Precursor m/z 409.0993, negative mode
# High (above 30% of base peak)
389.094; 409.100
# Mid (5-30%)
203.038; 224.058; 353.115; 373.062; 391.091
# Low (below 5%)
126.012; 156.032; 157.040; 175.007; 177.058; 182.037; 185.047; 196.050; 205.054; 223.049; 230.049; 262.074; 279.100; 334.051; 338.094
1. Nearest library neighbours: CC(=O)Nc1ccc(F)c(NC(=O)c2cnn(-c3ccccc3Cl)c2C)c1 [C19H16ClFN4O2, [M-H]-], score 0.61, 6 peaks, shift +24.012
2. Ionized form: [M-H]-
3. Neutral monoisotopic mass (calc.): 410.1058
4. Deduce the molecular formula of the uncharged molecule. C20H16ClFN6O
5. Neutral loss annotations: FH (hydrogen fluoride) to 389.094
6. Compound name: 1-(3-chlorophenyl)-5-ethyl-N-[2-fluoro-5-(1H-1,2,4-triazol-3-yl)phenyl]-1H-pyrazole-4-carboxamide
7. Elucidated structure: c1cc(F)c(NC(=O)c2cnn(-c3cccc(Cl)c3)c2CC)cc1-c1nc[nH]n1
8. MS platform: Bruker timsTOF Pro 2
9. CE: 20/40/60 eV combined
10. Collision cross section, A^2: 190.5
